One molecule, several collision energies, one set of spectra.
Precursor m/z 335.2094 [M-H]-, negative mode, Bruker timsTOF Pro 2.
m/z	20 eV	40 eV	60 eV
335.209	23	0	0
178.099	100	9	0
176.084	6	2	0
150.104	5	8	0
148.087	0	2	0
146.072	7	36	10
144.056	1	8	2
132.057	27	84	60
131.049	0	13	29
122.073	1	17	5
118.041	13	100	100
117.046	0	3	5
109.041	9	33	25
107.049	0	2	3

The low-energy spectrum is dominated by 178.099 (C9H12N3O-), the high-energy spectrum by 118.041 (C6H4N3-).
FRAGMENTS: 178.099 C9H12N3O-, 146.072 C8H8N3-, 132.057 C7H6N3-, 122.073 C6H8N3-, 118.041 C6H4N3-, 109.041 C5H5N2O-
FORMULA: C17H28N4O3
SMILES: CCOCC(NC(=O)Nc1cccnc1N1CCOCC1)C(C)C
